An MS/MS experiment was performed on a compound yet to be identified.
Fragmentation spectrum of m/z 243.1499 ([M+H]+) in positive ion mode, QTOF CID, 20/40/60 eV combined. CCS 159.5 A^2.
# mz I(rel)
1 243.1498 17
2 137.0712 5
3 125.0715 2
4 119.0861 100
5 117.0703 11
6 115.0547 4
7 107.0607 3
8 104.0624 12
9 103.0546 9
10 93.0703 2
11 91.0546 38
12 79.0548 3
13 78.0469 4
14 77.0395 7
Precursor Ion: C15H19N2O+
Fragments: 119.0861 C9H11+, 104.0624 C8H8+, 91.0546 C7H7+
Diagnostic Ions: 91.0546 = benzyl/tropylium, 77.0395 = phenyl
Formula: C15H18N2O
Rdbe: 8
Smiles: CCc1ccc(CNc2ccc(CO)cn2)cc1
